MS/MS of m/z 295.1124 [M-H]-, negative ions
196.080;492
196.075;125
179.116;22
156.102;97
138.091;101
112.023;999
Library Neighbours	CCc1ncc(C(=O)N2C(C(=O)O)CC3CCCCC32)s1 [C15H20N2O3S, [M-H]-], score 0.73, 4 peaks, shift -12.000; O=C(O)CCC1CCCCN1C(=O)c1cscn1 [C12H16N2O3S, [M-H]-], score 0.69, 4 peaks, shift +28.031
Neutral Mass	296.1195
Formula	C14H20N2O3S
Fragments	196.080 C10H14NOS-, 138.091 C8H12NO-, 112.023 C5H6NS-
Smiles	C1CC(CCC(=O)O)CN(C(=O)c2cnc(CC)s2)C1
Name	3-[1-(2-ethyl-1,3-thiazole-5-carbonyl)piperidin-3-yl]propanoic acid
Instrument	Bruker timsTOF Pro 2
Collision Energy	40 eV
Ccs	179.7
